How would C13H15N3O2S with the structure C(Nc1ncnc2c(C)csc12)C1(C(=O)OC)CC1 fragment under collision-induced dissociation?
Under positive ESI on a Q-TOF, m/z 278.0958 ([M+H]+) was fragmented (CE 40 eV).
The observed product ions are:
# ProductMz,rel_int,Ion
178.044,100,C8H8N3S+
166.044,40,C7H8N3S+
149.017,8,C7H5N2S+
190.044,4,C9H8N3S+
113.060,4,C6H9O2+
150.024,4,C7H6N2S+
81.034,4,C5H5O+
151.033,4,C7H7N2S+
218.076,3,C11H12N3S+
246.070,2,C12H12N3OS+
